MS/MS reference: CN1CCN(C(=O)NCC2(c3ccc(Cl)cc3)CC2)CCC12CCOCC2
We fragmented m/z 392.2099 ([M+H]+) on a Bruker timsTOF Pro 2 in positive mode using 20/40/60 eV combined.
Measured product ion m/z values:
Intense (over 30%): [185.1657 [C10H21N2O+]; 392.2103 [C21H31ClN3O2+]]
Moderate (5 to 30%): [87.0927 [C4H11N2+]; 154.1235 [C9H16NO+]]
Faint (up to 5%): [81.0711 [C6H9+]; 113.0721 [C5H9N2O+]; 137.0162 [C8H6Cl+]; 197.1298 [C10H17N2O2+]; 361.1703 [C20H26ClN2O2+]]
